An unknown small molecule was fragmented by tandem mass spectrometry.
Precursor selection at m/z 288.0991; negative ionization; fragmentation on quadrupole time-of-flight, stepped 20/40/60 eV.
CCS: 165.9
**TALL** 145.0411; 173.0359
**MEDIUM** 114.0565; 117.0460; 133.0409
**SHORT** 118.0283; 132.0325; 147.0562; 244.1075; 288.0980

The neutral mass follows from [M-H]- as 288.0991 + 1.0073 = 289.1064 Da.
The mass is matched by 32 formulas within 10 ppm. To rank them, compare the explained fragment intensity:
C14H15N3O4 +0.4 ppm, 100%
C8H16N7O3P +4.0 ppm, 100%
C10H11N9O2 +9.7 ppm, 100%
Fragment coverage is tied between C14H15N3O4 and C10H11N9O2; the assignment is C14H15N3O4 (+0.4 ppm, RDBE 9).
Interpreting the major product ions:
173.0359 C9H5N2O2-, loss of C5H9NO2
145.0411 C8H5N2O-, loss of C6H9NO3
133.0409 C7H5N2O-, loss of C7H9NO3
117.0460 C7H5N2-, loss of C7H9NO4
114.0565 C5H8NO2-, loss of C9H6N2O2
Pieces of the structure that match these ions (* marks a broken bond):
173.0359 *C(=O)Cn1c(=O)[nH]c2ccccc21
145.0411 *Cn1c(=O)[nH]c2ccccc21
133.0409 *n1c(=O)[nH]c2ccccc21
114.0565 *N(CC(=O)O)C1CC1
Top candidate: 2-[N-cyclopropyl-2-(2-oxo-2,3-dihydro-1H-1,3-benzodiazol-1-yl)acetamido]acetic acid, C14H15N3O4, SMILES O=C(O)CN(C(=O)Cn1c(=O)[nH]c2ccccc21)C1CC1
